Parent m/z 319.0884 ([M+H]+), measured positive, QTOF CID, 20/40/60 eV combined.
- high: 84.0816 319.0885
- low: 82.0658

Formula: C13H19ClN2O3S
Fragments: 84.0816 C5H10N+
Groups: methoxy, secondary amine, sulfonamide, benzene ring, piperidine, aryl chloride
Smiles: COc1ccc(S(=O)(=O)N(C)C2CCNCC2)cc1Cl
